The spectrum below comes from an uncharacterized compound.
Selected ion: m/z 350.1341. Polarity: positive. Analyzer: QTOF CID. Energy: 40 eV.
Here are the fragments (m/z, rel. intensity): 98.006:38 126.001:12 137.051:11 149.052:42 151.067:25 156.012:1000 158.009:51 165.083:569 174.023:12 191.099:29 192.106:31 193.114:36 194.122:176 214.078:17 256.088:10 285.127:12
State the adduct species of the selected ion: [M+H]+
What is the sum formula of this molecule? C17H20FN3O2S
Structure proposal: CCCN1CCN(C(=O)c2csc(COC)n2)c2cc(F)ccc21
